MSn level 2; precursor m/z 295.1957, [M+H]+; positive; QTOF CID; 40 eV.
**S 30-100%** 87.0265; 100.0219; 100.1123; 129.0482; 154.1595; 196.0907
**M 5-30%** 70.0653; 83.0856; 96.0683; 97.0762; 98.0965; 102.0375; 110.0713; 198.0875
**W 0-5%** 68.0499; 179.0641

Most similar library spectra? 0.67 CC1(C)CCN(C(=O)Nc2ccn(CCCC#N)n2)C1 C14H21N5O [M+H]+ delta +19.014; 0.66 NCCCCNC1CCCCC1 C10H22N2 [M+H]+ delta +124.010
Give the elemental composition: C15H26N4S
What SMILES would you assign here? c1(NCC(C)(C)N2CCCC(C)C2)nc(C2CC2)ns1
